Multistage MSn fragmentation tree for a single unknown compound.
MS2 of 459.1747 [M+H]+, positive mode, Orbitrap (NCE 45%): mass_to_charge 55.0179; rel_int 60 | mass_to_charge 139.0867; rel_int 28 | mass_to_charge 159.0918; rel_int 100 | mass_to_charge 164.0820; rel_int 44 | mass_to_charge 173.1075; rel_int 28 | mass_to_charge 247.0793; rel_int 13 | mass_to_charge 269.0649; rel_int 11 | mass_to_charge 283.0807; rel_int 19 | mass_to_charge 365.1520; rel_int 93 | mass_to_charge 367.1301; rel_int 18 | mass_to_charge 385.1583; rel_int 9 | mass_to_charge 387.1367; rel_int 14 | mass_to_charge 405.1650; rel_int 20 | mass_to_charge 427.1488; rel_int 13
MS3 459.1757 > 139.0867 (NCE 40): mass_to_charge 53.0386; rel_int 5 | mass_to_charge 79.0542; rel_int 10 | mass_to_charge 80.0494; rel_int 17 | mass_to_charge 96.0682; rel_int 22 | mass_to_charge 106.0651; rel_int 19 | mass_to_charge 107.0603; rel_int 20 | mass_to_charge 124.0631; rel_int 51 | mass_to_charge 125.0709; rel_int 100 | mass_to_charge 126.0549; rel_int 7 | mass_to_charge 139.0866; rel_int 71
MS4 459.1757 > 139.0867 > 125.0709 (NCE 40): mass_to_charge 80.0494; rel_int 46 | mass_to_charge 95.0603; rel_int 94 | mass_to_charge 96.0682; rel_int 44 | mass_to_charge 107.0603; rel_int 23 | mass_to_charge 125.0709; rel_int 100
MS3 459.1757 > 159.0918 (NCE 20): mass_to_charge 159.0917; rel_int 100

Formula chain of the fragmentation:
C22H22F3N6O2+ -(C15H11F3N4O)-> C7H11N2O+ -(CH2)-> C6H9N2O+
C22H22F3N6O2+ -(C12H11F3N4O2)-> C10H11N2+
formula: C22H21F3N6O2
smiles: c1(C)ccc(Nc2nc(Nc3cc(OC)ncc3C)ncc2C(F)(F)F)c(NC(=O)C=C)c1
